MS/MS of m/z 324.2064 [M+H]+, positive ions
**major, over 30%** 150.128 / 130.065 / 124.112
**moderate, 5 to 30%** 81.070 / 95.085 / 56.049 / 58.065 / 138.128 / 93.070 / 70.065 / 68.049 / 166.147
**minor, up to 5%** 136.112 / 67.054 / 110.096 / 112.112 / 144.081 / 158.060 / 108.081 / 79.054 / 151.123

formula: C20H25N3O
smiles: O=C(Cc1c[nH]c2ccccc12)N1CC(N2CC3CCCC3C2)C1
instrument: Orbitrap ID-X
collision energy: NCE 60%
